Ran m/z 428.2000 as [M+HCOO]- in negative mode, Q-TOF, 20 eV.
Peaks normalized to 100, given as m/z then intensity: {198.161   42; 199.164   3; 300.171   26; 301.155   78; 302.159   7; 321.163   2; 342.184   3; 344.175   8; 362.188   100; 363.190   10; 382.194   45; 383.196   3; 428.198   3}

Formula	C19H27F2N3O3
Name	3-(2,6-difluorophenyl)-3-acetamido-N-{[4-(methoxymethyl)piperidin-4-yl]methyl}propanamide
Smiles	COCC1(CNC(=O)CC(NC(C)=O)c2c(F)cccc2F)CCNCC1
